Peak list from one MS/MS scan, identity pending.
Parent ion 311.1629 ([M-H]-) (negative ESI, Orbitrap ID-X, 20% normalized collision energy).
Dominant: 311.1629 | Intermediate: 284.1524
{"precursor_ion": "C16H19N6O-", "fragments": "284.1524 C15H18N5O-", "neutral_losses": "CHN (hydrogen cyanide) to 284.1524", "formula": "C16H20N6O", "rdbe": "10", "groups": "amide, piperidine, pyrazole, pyrimidine", "smiles": "c1ncc(N2CCCCC2)c(-n2cc(NC(=O)C3CC3)cn2)n1", "name": "N-{1-[5-(PIPERIDIN-1-YL)PYRIMIDIN-4-YL]-1H-PYRAZOL-4-YL}CYCLOPROPANECARBOXAMIDE"}
